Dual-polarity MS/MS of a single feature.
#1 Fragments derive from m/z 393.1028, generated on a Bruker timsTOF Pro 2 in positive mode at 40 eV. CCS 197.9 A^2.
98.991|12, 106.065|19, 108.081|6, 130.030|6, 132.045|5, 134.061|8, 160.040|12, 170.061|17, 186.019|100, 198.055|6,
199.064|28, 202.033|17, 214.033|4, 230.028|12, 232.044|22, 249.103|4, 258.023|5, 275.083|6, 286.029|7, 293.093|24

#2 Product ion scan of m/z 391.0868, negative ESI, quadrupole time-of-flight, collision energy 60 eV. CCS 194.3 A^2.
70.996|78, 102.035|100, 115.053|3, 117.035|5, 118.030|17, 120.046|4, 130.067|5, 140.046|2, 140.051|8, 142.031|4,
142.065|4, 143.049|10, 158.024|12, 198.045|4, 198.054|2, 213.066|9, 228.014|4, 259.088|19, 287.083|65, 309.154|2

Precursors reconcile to 392.0955 from 393.1028 as [M+H]+; 392.0941 from 391.0868 as [M-H]-.
1. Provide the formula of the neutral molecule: C20H16N4O3S
2. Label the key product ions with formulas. from the [M+H]+ precursor, 293.093 C17H13N2O3+, 186.019 C10H4NO3+, 160.040 C9H6NO2+, 134.061 C8H8NO+, 106.065 C7H8N+
3. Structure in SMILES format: Cc1ccc(NC(=O)c2oc3ccccc3c2NC(=O)c2snnc2C)cc1
